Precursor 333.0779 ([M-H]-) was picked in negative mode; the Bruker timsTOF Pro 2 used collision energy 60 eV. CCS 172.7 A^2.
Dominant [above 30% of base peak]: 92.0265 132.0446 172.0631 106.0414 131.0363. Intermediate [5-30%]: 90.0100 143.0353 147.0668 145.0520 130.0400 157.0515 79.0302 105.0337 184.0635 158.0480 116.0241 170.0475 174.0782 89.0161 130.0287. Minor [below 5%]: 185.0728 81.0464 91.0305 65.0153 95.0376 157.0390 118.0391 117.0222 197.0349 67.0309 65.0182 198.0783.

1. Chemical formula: C13H14N6O3S
2. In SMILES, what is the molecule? Cc1noc(C)c1S(=O)(=O)Nc1nccc(-c2cnn(C)c2)n1
